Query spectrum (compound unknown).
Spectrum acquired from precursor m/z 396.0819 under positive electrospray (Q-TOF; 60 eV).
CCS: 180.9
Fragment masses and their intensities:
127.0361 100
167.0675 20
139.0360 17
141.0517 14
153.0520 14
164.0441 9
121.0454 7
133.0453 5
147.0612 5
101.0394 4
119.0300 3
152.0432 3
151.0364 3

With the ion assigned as [M+H]+, the free molecule has mass 396.0819 - 1.0073 = 395.0746.
Accurate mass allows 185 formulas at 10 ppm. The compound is C19H16ClF2NO4 (+2.6 ppm, 11 rings plus double bonds).
With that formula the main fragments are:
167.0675 C10H9F2+, loss of C9H8ClNO4
164.0441 C10H6F2+, loss of C9H11ClNO4
153.0520 C9H7F2+, loss of C10H10ClNO4
141.0517 C8H7F2+, loss of C11H10ClNO4
139.0360 C8H5F2+, loss of C11H12ClNO4
127.0361 C7H5F2+, loss of C12H12ClNO4
121.0454 C8H6F+, loss of C11H11ClFNO4
The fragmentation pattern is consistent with O=C(Nc1cc2c(cc1Cl)OCO2)C1(c2ccc(F)cc2F)CCOCC1, formula C19H16ClF2NO4.
